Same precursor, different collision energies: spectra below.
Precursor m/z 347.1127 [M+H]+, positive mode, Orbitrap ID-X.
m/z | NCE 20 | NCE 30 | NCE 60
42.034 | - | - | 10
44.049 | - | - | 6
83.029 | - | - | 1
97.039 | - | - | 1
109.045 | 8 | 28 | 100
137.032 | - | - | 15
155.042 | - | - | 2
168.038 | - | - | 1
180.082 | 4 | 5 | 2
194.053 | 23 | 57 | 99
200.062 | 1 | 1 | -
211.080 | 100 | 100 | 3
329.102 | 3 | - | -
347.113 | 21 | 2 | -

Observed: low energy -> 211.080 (C6H10F3N4O+) base peak; high energy -> 109.045 (C7H6F+) base peak.
Formula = C14H14F4N4O2
Smiles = Cn1c(C(F)(F)F)nn(CCNC(=O)Cc2ccc(F)cc2)c1=O
